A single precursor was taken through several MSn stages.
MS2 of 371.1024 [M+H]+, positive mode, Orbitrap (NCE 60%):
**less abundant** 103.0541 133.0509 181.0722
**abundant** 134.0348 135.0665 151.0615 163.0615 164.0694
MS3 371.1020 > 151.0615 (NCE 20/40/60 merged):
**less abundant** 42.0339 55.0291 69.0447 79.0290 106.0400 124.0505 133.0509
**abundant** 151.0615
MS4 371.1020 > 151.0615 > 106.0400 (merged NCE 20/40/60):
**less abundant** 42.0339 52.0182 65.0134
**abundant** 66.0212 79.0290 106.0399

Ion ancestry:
C17H16ClN6O2+ -(C11H9ClN2O)-> C6H7N4O+ -(CH3NO)-> C5H4N3+
{"formula": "C17H15ClN6O2", "smiles": "Cn1cnc2ncn(Cc3nc(CCc4ccc(Cl)cc4)no3)c(=O)c21"}
